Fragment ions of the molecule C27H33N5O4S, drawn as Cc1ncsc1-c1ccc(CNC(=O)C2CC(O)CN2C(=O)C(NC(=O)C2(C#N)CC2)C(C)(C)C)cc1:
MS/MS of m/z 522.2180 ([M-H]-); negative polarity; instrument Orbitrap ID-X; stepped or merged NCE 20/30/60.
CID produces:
INTENSE (above 30% of base peak): 225.1238, 316.1111, 522.2156 | MODERATE (5-30%): 156.0664, 168.0538, 174.0379, 205.0977, 259.0900
